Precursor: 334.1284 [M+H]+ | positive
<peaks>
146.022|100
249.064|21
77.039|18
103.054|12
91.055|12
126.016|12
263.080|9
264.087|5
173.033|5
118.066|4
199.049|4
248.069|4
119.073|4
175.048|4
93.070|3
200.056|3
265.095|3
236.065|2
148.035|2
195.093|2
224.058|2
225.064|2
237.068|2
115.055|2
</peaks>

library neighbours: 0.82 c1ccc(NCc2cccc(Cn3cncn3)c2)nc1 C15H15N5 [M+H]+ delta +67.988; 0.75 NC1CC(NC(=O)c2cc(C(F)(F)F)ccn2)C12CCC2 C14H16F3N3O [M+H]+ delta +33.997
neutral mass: 333.1201
candidate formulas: C13H15F4N5O (-0.4 ppm), C8H21F2N7OS2 (-1.8 ppm), C16H14F3N5 (+3.0 ppm), C21H19NOS (+7.2 ppm); 57 CHNOPSFCl formulas within 10 ppm
formula: C16H14F3N5
fragments: 264.087 C14H11F3N2+, 263.080 C14H10F3N2+, 249.064 C13H8F3N2+, 146.022 C6H3F3N+, 126.016 C6H2F2N+, 103.054 C8H7+, 91.055 C7H7+, 77.039 C6H5+
rdbe: 11
smiles: FC(F)(F)c1ccnc(NCc2cccc(Cn3cncn3)c2)c1
instrument: Bruker timsTOF Pro 2
collision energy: 60 eV
ccs: 169.9
